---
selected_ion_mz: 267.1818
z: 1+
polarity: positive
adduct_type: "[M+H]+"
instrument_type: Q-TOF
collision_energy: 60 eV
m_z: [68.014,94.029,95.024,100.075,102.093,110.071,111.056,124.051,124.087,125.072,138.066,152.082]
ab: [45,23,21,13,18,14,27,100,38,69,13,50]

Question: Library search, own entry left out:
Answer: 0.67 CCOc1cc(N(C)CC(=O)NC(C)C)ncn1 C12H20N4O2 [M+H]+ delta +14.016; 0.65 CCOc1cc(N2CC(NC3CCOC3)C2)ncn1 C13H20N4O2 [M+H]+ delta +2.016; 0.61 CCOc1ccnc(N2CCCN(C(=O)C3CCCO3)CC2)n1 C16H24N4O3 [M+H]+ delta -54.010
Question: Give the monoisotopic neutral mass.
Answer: 266.1743
Question: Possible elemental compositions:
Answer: C13H22N4O2 (+0.9 ppm), C10H23FN4O3 (-3.4 ppm), C11H27N2O3P (-5.3 ppm), C12H27ClN2O2 (-5.9 ppm), C12H26O6 (+6.0 ppm); 6 CHNOPSFCl formulas within 10 ppm
Question: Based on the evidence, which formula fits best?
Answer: C13H22N4O2
Question: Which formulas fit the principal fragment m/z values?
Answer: 152.082 C7H10N3O+, 125.072 C6H9N2O+, 124.087 C6H10N3+, 124.051 C5H6N3O+, 111.056 C5H7N2O+
Question: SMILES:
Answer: CCOc1cc(N2CCCN(CCO)CC2)ncn1
Question: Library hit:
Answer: 2-[4-(6-ethoxypyrimidin-4-yl)-1,4-diazepan-1-yl]ethan-1-ol
